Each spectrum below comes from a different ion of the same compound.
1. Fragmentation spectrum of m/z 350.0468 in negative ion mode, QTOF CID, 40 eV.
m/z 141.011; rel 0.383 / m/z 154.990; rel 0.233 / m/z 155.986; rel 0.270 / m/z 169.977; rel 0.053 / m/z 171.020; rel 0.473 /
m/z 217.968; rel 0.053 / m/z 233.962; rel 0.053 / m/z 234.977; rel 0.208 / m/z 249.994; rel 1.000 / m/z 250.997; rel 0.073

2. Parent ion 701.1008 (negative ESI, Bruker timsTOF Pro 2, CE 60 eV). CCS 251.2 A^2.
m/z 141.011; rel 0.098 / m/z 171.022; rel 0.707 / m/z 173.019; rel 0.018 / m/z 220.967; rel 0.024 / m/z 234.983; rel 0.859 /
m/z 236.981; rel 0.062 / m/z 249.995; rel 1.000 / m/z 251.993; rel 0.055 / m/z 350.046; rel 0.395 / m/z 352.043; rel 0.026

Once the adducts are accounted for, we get 351.0541 from 350.0468 as [M-H]-, 351.0540 from 701.1008 as [2M-H]-.
Q: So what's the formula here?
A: C13H18ClNO6S
Q: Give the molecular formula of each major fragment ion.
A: from the [M-H]- precursor, 249.994 C8H9ClNO4S-; 233.962 C7H5ClNO4S-; 217.968 C7H5ClNO3S-; 154.990 C7H4ClO2-; 141.011 C7H6ClO-
Q: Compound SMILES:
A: c1(OC)cc(OC)c(S(=O)(=O)NC(C(=O)O)C(C)C)cc1Cl
Q: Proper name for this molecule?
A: (2R)-2-(5-chloro-2,4-dimethoxybenzenesulfonamido)-3-methylbutanoic acid
